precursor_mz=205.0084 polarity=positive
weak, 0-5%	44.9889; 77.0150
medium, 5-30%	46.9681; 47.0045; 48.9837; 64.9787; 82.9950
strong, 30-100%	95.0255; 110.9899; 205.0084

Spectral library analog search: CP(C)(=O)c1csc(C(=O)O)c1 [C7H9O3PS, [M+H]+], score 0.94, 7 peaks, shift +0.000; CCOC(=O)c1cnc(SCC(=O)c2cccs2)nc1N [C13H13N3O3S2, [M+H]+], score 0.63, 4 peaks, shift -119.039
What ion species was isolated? [M+H]+
What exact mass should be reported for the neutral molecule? 204.0010
Determine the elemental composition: C7H9O3PS
For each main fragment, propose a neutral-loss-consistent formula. 110.9899 C5H3OS+; 82.9950 C4H3S+; 77.0150 C2H6OP+; 47.0045 CH4P+
Rings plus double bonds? 4
SMILES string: CP(C)(=O)c1ccc(C(=O)O)s1
Instrument: Orbitrap ID-X, MSn scans merged into one pseudo-MS2
Energy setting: stepped or merged NCE 20/40/45/60
